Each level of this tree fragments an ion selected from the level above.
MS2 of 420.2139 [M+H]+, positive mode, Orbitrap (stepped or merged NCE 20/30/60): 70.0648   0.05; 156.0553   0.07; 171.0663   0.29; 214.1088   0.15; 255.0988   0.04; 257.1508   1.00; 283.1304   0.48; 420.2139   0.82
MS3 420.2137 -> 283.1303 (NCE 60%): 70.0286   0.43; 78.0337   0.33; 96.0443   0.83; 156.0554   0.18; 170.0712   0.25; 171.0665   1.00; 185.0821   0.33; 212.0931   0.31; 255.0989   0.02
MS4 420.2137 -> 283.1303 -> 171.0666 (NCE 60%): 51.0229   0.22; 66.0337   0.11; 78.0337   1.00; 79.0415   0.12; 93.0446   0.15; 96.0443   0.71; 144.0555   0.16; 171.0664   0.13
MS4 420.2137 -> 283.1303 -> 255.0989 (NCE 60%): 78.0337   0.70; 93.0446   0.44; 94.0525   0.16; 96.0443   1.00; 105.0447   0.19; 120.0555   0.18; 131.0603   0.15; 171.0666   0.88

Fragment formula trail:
C22H26N7O2+ -(C8H11NO)-> C14H15N6O+ -(C5H8N2O)-> C9H7N4+
C22H26N7O2+ -(C8H11NO)-> C14H15N6O+ -(C2H4)-> C12H11N6O+
{"formula": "C22H25N7O2", "smiles": "COc1ccc(C)cc1NC(=O)N1CCN(c2ccc(Nc3ccccn3)nn2)CC1"}
